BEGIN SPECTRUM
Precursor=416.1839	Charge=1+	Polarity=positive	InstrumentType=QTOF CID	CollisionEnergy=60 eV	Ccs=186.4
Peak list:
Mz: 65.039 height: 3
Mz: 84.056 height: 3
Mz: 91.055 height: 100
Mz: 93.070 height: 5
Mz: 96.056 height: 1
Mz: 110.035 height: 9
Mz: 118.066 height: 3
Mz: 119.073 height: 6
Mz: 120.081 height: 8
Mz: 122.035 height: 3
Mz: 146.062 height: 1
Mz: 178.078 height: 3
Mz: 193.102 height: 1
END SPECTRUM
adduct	[M+H]+
formula	C22H21N7O2
fragments	120.081 C8H10N+; 119.073 C8H9N+; 110.035 C4H4N3O+; 93.070 C7H9+; 91.055 C7H7+
diagnostic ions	91.055 = benzyl/tropylium
rdbe	16
name	N-(1-benzyl-1H-pyrazol-5-yl)-N'-({4-[(1H-1,2,4-triazol-1-yl)methyl]phenyl}methyl)ethanediamide
smiles	O=C(NCc1ccc(Cn2cncn2)cc1)C(=O)Nc1ccnn1Cc1ccccc1
